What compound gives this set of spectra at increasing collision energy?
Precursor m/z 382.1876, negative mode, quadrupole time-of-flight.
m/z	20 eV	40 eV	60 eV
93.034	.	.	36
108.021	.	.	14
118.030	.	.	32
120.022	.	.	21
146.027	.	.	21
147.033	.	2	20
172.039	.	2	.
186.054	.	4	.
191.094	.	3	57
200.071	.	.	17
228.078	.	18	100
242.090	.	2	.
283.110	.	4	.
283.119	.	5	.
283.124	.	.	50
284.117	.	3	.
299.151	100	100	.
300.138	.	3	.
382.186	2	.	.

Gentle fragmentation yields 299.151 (C16H19N4O2-) as the main ion, while stronger fragmentation makes 228.078 (C12H10N3O2-) the main ion.
adduct: [M-H]-
formula: C20H25N5O3
smiles: COc1ccc(C(=O)Nc2c[nH]nc2C2CCCN(C(=O)NC3CC3)C2)cc1
